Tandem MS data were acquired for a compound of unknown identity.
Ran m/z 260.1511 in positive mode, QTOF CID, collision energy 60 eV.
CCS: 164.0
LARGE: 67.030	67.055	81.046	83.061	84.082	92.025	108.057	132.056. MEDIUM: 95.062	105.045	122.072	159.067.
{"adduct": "[M+H]+", "neutral_mass": "259.1433", "precursor_ion": "C13H18N5O+", "fragments": "132.056 C7H6N3+, 108.057 C5H6N3+, 92.025 C4H2N3+, 84.082 C5H10N+, 83.061 C4H7N2+, 81.046 C4H5N2+, 67.055 C5H7+, 67.030 C3H3N2+", "formula": "C13H17N5O", "rdbe": "8", "groups": "alcohol; aniline nitrogen; imidazole", "smiles": "Cc1nccn1-c1cncc(NC2CCCC2O)n1", "name": "2-{[6-(2-methyl-1H-imidazol-1-yl)pyrazin-2-yl]amino}cyclopentan-1-ol"}
